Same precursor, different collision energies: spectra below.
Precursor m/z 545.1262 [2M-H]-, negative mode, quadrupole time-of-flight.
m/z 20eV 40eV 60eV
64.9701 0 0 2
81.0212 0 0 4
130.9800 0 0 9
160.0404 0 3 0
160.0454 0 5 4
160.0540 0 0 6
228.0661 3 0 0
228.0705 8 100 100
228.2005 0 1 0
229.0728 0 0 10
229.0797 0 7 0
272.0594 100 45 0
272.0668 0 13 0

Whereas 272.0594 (C11H14NO5S-) is the most intense fragment under gentle conditions, 228.0705 (C10H14NO3S-) prevails under harsh ones.
Fragments	272.0594 C11H14NO5S-; 228.0705 C10H14NO3S-
Formula	C11H15NO5S
Smiles	CC1CC(C(=O)O)CN(S(=O)(=O)c2ccoc2)C1
Name	1-(furan-3-sulfonyl)-5-methylpiperidine-3-carboxylic acid
